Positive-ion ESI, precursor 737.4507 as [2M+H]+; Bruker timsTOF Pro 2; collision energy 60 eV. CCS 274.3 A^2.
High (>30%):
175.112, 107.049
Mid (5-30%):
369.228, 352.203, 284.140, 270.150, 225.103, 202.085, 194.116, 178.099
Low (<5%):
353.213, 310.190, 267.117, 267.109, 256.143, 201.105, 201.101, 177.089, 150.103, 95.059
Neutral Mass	368.2212
Formula	C21H28N4O2
Fragments	369.228 C21H29N4O2+; 352.203 C21H26N3O2+; 284.140 C16H18N3O2+; 270.150 C17H20NO2+; 225.103 C14H13N2O+; 202.085 C12H12NO2+; 175.112 C12H15O+; 107.049 C7H7O+
Rdbe	10
Name	(5R,6S)-5-({[3-(cyclopentyloxy)phenyl]methyl}amino)-6-(1-methyl-1H-pyrazol-4-yl)piperidin-2-one
Smiles	c1c(C2NC(=O)CCC2NCc2cccc(OC3CCCC3)c2)cnn1C
